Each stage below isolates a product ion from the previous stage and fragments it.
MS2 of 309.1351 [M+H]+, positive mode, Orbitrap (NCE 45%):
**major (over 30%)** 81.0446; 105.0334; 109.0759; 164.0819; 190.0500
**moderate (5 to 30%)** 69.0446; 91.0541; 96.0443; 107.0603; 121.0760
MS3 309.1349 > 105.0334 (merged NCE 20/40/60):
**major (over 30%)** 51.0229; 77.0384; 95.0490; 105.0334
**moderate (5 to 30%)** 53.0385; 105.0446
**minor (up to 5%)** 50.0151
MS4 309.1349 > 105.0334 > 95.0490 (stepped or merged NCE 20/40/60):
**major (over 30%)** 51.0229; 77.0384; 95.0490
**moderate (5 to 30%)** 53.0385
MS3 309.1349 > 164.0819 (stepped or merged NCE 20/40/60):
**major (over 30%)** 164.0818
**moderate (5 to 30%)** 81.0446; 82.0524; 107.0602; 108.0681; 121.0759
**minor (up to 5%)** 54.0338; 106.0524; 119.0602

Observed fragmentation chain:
C17H17N4O2+ -(C9H7NO)-> C8H10N3O+
Elemental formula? C17H16N4O2
Translate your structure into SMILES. O=C(c1cc(-c2ccccc2)on1)N1CC(Cn2ccnc2)C1
Name: 3-{3-[(1H-imidazol-1-yl)methyl]azetidine-1-carbonyl}-5-phenyl-1,2-oxazole
